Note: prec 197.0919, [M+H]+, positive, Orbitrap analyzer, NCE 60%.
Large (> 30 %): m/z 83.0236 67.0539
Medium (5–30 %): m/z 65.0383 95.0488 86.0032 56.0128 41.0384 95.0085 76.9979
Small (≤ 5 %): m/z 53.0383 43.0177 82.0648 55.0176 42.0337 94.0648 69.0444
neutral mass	196.0848
precursor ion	C9H13N2O3+
fragments	95.0488 C6H7O+; 83.0236 C3H3N2O+; 67.0539 C5H7+; 65.0383 C5H5+; 41.0384 C3H5+
formula	C9H12N2O3
rdbe	5
groups	carboxylic acid
smiles	Cc1noc(C2C(C(=O)O)C2(C)C)n1
